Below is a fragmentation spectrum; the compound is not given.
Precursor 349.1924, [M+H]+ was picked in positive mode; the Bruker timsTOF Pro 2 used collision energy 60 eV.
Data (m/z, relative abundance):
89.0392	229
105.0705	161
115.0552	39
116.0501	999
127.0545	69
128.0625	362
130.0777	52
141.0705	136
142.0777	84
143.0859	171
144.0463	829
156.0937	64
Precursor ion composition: C22H25N2O2+. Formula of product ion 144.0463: C9H6NO+. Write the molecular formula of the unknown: C22H24N2O2. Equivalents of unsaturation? 12. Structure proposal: Cc1ccc(C2OCCCC2CNC(=O)c2ccc(CC#N)cc2)cc1.
